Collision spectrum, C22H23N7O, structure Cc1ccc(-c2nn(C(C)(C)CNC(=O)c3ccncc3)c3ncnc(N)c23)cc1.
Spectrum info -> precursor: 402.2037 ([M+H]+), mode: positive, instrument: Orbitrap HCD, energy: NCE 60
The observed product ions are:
{"peak_list": [[226.1091, 100, "C12H12N5+"], [106.0288, 16, "C6H4NO+"], [209.0827, 12, "C12H9N4+"], [199.0983, 6], [149.1075, 4, "C9H13N2+"], [177.1026, 3, "C10H13N2O+"], [154.0653, 3], [184.0874, 3]]}
